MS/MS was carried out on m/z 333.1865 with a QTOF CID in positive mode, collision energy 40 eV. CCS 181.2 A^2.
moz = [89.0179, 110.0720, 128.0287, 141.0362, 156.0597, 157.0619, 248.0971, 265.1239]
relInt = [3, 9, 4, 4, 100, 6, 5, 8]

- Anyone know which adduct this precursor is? [M+H]+
- Which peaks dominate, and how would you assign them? 265.1239 C11H17N6S+, 248.0971 C11H14N5S+, 156.0597 C6H10N3S+, 141.0362 C5H7N3S+, 128.0287 C4H6N3S+, 110.0720 C5H8N3+
- Assignment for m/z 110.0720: C5H8N3+
- Based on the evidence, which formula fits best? C16H24N6S
- Substructures: aniline nitrogen, thioether, pyrimidine
- SMILES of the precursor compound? C1CCCC1n1c(CCCNc2nccc(C)n2)nnc1SC
